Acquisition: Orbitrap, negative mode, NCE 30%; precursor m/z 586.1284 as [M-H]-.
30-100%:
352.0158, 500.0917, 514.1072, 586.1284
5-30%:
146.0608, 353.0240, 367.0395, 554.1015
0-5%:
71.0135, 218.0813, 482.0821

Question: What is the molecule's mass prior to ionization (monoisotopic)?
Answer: 587.1379
Question: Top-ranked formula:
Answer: C32H27Cl2N3O4
Question: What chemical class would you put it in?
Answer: Organoheterocyclic compounds > Azoles > Pyrazoles
Question: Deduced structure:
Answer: COc1ccc2cc(-c3cc(-c4cc(Cl)cc(Cl)c4)nn3C(C)c3ccc(C(=O)NCCC(=O)O)cc3)ccc2c1
